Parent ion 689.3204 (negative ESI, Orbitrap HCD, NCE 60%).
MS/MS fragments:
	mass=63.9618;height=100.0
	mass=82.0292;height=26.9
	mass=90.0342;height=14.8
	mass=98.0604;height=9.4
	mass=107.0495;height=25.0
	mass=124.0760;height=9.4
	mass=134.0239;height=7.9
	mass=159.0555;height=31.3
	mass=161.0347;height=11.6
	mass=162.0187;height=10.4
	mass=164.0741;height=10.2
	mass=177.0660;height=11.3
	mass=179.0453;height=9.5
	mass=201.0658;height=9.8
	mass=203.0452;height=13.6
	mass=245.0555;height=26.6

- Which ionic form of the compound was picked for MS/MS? [M-H]-
- Mass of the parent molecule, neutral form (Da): 690.3299
- Empirical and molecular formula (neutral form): C34H50N4O9S
- Key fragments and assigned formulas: 164.0741 C6H14NO2S-, 63.9618 O2S-
- What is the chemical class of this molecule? Phenylpropanoids and polyketides > Macrolide lactams
- What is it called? Dalfopristin
- Please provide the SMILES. C1(=O)Cc2nc(co2)C(=O)N2CCC(S(=O)(=O)CCN(CC)CC)C2C(=O)OC(C(C)C)C(C)C=CC(=O)NCC=CC(C)=CC(O)C1
